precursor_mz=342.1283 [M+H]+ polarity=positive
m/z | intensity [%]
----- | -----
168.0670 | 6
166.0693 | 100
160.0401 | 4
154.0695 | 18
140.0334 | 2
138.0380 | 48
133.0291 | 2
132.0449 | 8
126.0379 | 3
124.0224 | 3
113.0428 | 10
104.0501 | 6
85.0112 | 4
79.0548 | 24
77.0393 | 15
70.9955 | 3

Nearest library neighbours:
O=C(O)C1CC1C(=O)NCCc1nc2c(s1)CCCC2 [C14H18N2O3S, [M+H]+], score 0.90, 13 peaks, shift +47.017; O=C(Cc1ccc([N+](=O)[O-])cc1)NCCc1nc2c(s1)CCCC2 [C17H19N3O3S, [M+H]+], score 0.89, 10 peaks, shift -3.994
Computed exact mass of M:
341.1198
Molecular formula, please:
C18H19N3O2S
Q: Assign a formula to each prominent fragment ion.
166.0693 C9H12NS+; 154.0695 C8H12NS+; 138.0380 C7H8NS+
Which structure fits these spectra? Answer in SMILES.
O=C(Cc1noc2ccccc12)NCCc1nc2c(s1)CCCC2
MS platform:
Bruker timsTOF Pro 2
Energy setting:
60 eV
Collision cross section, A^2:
180.8
